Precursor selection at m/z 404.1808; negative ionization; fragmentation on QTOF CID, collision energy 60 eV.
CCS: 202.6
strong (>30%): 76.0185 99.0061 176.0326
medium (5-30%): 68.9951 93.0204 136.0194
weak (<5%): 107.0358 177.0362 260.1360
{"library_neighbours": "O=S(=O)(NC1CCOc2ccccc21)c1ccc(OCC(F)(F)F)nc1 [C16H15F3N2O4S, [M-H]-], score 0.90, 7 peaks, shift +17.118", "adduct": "[M+HCOO]-", "formula": "C17H24F3N3O2", "name": "N-(2,2,6,6-tetramethylpiperidin-4-yl)-6-(2,2,2-trifluoroethoxy)pyridine-3-carboxamide", "smiles": "CC1(C)CC(NC(=O)c2ccc(OCC(F)(F)F)nc2)CC(C)(C)N1"}
